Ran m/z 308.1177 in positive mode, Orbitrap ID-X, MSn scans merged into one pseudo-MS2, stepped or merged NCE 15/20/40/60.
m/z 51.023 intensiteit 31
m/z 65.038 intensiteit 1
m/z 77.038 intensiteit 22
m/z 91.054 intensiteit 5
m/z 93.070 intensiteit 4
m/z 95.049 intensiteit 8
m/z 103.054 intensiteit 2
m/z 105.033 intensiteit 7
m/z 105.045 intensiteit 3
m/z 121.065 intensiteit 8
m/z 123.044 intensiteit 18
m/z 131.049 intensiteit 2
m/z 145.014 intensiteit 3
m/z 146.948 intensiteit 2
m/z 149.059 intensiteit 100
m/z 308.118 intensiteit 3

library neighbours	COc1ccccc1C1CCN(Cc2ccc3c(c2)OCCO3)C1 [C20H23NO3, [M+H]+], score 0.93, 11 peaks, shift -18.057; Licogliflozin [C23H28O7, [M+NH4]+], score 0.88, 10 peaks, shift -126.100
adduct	[M+H]+
neutral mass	307.1103
candidate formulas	C7H16F3N5O5 (+0.2 ppm), C13H17N5O2S (+0.4 ppm), C11H19FN3O4P (+2.3 ppm); 22 CHNOPSFCl formulas within 5 ppm
formula	C13H17N5O2S
name	N-(2,3-dihydro-1,4-benzodioxin-6-ylmethyl)-2-[(1-methyl-1H-tetrazol-5-yl)sulfanyl]ethanamine
smiles	Cn1nnnc1SCCNCc1ccc2c(c1)OCCO2
